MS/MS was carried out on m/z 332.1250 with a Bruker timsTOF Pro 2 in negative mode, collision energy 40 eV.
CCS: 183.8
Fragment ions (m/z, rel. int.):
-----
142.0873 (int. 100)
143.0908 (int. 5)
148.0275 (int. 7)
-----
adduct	[M-H]-
neutral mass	333.1325
precursor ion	C16H18N3O5-
fragments	148.0275 C7H4N2O2-; 142.0873 C7H12NO2-
formula	C16H19N3O5
rdbe	9
groups	carboxylic acid; amide; piperidine; furan
smiles	CC1CC(C(=O)O)CN(C(=O)CCc2nc(-c3ccoc3)no2)C1
